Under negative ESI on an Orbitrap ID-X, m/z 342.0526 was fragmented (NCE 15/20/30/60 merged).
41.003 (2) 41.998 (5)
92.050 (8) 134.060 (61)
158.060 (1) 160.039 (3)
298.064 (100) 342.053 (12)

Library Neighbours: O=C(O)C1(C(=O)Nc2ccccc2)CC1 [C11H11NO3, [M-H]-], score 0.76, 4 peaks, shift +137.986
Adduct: [M-H]-
Candidate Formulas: C15H16F2NO2PS (-2.5 ppm), C18H14ClNO4 (-3.7 ppm), C10H16Cl2FN5O3 (-4.5 ppm), C13H11F2N3O6 (-5.0 ppm); 47 CHNOPSFCl formulas within 5 ppm
Formula: C18H14ClNO4
Smiles: CC(=O)c1ccc(NC(=O)C2Cc3ccc(Cl)cc3C(=O)O2)cc1
